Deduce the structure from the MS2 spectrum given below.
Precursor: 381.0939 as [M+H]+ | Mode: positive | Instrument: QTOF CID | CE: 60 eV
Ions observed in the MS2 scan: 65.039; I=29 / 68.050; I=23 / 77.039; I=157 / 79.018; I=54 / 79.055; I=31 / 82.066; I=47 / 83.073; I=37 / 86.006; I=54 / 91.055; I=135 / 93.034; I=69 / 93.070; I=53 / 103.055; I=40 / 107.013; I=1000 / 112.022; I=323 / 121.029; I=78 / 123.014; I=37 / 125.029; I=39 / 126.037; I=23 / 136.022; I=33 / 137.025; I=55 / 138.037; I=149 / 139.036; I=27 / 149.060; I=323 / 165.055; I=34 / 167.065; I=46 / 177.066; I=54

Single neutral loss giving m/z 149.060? C8H12N2O2S2. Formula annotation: C17H20N2O4S2. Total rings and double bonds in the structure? 9. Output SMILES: c12ccc(S(=O)(=O)N3CCCC(c4nccs4)C3)cc1OCCCO2.
